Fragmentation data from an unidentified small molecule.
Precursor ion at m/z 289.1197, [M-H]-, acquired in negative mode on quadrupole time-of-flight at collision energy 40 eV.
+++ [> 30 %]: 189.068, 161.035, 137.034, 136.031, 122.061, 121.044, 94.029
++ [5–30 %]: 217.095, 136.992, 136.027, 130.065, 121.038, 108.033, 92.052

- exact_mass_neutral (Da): 290.1267
- Precursor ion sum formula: C15H17N2O4-
- Fragmentation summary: 137.034 C6H5N2O2-; 122.061 C7H8NO-; 94.029 C5H4NO-
- Which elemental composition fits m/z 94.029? C5H4NO-
- Single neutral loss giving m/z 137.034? C9H12O2
- Give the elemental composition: C15H18N2O4
- Rings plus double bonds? 8
- Anyone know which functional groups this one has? carboxylic acid, amide
- Please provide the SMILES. C1(C2CC2NC(=O)c2coc(C3CCC3)n2)CC1C(=O)O
